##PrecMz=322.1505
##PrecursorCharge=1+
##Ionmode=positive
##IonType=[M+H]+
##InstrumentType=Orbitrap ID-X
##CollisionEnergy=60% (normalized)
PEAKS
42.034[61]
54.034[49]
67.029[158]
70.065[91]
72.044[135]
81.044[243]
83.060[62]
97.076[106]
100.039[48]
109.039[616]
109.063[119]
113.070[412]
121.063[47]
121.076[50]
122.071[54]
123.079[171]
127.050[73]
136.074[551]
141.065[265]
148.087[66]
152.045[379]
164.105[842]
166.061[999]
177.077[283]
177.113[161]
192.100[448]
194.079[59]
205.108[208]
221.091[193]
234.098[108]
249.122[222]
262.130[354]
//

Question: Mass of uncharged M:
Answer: 321.1437
Question: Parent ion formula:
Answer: C14H20N5O4+
Question: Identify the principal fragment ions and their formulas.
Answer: 262.130 C12H16N5O2+, 234.098 C10H12N5O2+, 177.077 C8H9N4O+, 136.074 C6H8N4+, 70.065 C4H8N+
Question: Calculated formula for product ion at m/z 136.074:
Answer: C6H8N4+
Question: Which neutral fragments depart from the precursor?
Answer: C4H8O2 (C4H8O2) to 234.098
Question: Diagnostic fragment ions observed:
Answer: 70.065 = pyrrolinium (proline/pyrrolidine immonium)
Question: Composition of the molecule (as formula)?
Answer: C14H19N5O4
Question: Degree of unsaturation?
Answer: 8
Question: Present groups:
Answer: ester; methoxy; aniline nitrogen; pyrrolidine; imidazole; pyrimidine
Question: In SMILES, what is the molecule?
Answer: COC(=O)Cn1c(N2CCCC2)nc2c1c(=O)n(C)c(=O)n2C
